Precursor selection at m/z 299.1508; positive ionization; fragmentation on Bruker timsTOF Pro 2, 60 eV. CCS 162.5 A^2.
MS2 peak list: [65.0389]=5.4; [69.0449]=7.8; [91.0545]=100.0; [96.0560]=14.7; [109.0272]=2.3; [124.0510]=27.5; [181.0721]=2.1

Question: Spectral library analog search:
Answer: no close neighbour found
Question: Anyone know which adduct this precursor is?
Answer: [M+H]+
Question: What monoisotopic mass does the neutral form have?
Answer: 298.1430
Question: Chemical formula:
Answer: C16H18N4O2
Question: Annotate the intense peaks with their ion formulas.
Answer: 91.0545 C7H7+
Question: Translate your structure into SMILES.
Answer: Cn1c(=O)c2c(ncn2CCCc2ccccc2)n(C)c1=O
